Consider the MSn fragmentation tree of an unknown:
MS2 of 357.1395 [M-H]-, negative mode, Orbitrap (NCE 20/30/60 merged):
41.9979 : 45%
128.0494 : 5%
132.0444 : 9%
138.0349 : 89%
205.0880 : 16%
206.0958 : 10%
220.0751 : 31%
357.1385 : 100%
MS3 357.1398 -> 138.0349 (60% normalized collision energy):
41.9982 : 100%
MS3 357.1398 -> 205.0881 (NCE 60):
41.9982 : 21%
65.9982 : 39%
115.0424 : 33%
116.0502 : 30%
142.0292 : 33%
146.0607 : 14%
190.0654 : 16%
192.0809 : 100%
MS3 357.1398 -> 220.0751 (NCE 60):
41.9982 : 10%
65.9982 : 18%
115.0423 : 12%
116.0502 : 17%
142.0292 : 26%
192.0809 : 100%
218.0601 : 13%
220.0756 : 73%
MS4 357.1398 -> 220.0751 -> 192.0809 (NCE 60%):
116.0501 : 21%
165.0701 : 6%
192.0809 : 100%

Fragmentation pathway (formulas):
C23H18FN2O- -(C13H14FNO)-> C10H4N-
C23H18FN2O- -(C8H7FNO)-> C15H11N-
C23H18FN2O- -(C8H8FN)-> C15H10NO- -(CO)-> C14H10N-
formula	C23H19FN2O
smiles	O=C(NCC(c1ccccc1)c1c[nH]c2ccccc12)c1ccc(F)cc1
name	4-fluoro-N-[2-(1H-indol-3-yl)-2-phenylethyl]benzamide
